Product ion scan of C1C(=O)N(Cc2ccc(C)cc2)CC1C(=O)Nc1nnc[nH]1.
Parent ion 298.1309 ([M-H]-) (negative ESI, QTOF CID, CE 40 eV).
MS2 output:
Low abundance, below 5% at m/z 151.0618, 256.1084, 298.1320.
Less abundant, 5-30% at m/z 109.0161, 214.0874.
Abundant, above 30% of base peak at m/z 83.0367.
Collision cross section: 174.8
